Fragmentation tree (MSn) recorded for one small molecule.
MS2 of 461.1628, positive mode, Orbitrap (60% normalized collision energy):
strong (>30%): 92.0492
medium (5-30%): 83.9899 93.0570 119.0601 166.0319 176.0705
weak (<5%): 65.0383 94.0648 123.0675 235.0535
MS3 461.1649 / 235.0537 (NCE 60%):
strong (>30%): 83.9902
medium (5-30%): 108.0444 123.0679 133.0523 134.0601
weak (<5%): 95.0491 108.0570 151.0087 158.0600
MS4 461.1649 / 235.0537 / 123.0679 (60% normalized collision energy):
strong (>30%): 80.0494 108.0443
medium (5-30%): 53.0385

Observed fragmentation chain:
C25H25N4O3S+, minus C14H14N2O gives C11H11N2O2S+, minus C4H2NOS gives C7H9NO+
How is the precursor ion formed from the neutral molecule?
[M+H]+
Best-fit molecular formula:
C25H24N4O3S
Top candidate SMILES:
COc1ccc(N2C(=O)C(CC(=O)Nc3cccc(C)c3)N(Cc3ccncc3)C2=S)cc1
What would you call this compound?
2-[1-(4-methoxyphenyl)-5-oxo-3-(4-pyridinylmethyl)-2-thioxo-4-imidazolidinyl]-N-(3-methylphenyl)acetamide
